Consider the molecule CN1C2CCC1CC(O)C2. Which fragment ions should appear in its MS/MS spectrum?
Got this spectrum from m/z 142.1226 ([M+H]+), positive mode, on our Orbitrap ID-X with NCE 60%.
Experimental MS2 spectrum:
HIGH: [142.1223 [C8H16NO+] / 98.0960 [C6H12N+] / 93.0695 [C7H9+] / 91.0538 [C7H7+] / 67.0539 [C5H7+] / 58.0648 [C3H8N+]]
MID: [57.0570 [C3H7N+] / 55.0539 [C4H7+]]
